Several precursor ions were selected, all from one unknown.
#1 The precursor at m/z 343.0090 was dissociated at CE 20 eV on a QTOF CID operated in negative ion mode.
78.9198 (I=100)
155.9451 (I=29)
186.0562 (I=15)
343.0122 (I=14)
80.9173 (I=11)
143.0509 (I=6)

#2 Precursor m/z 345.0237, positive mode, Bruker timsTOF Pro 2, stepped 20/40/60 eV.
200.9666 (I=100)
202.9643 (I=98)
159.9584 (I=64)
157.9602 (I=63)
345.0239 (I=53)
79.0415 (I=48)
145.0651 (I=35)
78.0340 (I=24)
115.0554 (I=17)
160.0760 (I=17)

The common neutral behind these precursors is 344.0163 from 343.0090 as [M-H]-, 344.0164 from 345.0237 as [M+H]+.
What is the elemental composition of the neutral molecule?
C16H13BrN2O2
Fragment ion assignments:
from the [M+H]+ precursor, 200.9666 C6H6BrN2O+, 157.9602 C5H5BrN+, 145.0651 C10H9O+, 79.0415 C5H5N+, 78.0340 C5H4N+
What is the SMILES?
n1ccc(C(=O)NC(C)c2cc3ccccc3o2)c(Br)c1
What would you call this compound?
N-[(1R)-1-(1-benzofuran-2-yl)ethyl]-3-bromopyridine-4-carboxamide
